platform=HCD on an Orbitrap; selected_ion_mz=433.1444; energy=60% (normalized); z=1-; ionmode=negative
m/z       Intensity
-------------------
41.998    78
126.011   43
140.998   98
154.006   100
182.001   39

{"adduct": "[M-H]-", "formula": "C21H24ClFN4O3", "fragments": "41.998 CNO-", "smiles": "CC1CN(Cc2ccc(F)cc2)CCN1C(=O)COc1ccc(Cl)cc1NC(N)=O"}
